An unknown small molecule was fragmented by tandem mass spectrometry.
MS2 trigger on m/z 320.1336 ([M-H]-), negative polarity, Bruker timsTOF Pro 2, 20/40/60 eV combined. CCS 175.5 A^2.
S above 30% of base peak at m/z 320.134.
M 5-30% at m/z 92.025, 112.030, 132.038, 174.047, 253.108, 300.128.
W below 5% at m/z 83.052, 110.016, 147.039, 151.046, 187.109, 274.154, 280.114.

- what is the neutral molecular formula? C15H17F2N5O
- Any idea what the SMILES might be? O=C(Nc1cnn(C(F)F)c1)C1CCCN1Cc1ccccn1
